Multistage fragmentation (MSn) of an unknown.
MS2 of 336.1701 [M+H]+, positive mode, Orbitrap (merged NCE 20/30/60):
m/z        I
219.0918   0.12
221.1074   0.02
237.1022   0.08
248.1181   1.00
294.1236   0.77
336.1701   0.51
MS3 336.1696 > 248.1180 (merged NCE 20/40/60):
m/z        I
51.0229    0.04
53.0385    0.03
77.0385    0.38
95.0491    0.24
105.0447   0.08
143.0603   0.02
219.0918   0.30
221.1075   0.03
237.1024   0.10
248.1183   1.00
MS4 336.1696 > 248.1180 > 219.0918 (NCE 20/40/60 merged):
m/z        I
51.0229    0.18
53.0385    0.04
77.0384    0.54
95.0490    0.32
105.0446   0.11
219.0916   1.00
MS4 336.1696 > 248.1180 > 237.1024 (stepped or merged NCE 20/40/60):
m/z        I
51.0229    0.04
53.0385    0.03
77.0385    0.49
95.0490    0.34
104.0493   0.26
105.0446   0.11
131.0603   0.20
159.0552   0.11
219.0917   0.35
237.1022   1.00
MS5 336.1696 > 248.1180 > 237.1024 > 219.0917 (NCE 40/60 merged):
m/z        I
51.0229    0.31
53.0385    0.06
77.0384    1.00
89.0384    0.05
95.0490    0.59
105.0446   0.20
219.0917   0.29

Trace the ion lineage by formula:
C20H22N3O2+ -(C4H8O2)-> C16H14N3+ -(CH3N)-> C15H11N2+
FORMULA: C20H21N3O2
SMILES: O(C(=O)CNc1nc(-c2ccccc2)c2cc(C)ccc2n1)C(C)C
